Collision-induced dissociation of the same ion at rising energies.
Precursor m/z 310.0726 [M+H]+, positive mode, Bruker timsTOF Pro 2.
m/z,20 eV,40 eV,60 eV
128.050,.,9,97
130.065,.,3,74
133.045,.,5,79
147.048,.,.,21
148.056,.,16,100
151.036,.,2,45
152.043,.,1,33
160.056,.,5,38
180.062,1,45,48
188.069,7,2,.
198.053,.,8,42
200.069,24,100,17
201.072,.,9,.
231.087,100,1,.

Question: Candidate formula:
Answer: C12H14F3NO3S
Question: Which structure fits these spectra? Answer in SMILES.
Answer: CS(=O)(=O)N1CCOC(c2ccccc2C(F)(F)F)C1
